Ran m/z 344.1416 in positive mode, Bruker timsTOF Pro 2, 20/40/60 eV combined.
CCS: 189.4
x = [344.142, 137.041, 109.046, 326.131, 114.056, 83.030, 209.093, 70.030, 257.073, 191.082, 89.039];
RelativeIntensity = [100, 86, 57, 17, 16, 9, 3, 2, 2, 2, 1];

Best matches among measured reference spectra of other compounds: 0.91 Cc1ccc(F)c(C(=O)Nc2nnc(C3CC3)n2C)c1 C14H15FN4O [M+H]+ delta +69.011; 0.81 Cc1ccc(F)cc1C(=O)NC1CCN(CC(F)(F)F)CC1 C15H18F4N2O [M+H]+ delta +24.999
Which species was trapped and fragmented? [M+H]+
Which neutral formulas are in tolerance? C12H24Cl2FN5O (+0.4 ppm), C18H18FN3O3 (+3.2 ppm), C26H17N (-5.2 ppm), C12H27Cl2N5S (-6.1 ppm), C13H18F5N3O2 (+7.0 ppm); 59 CHNOPSFCl formulas within 10 ppm
Molecular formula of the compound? C18H18FN3O3
Give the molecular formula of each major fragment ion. 326.131 C18H17FN3O2+, 137.041 C8H6FO+, 109.046 C7H6F+
Write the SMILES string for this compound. Cc1ccc(C(=O)Nc2ccc(C(=O)N3CCOCC3)cn2)cc1F
